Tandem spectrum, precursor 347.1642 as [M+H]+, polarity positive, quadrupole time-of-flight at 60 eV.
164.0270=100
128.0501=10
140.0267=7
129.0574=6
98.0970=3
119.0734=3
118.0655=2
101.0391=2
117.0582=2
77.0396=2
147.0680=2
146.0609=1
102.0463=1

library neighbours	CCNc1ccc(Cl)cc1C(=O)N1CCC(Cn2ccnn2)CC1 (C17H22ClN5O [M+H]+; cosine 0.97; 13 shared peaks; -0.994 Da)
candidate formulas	C14H24FN4O3P (-0.2 ppm), C13H20F2N6O3 (+1.2 ppm), C18H23ClN4O (+2.6 ppm), C21H19FN4 (-7.1 ppm); 65 CHNOPSFCl formulas within 10 ppm
formula	C18H23ClN4O
fragments	164.0270 C9H7ClN+; 140.0267 C7H7ClN+; 129.0574 C9H7N+; 128.0501 C9H6N+
smiles	CCNc1ccc(Cl)cc1C(=O)N1CCC(Cn2cccn2)CC1
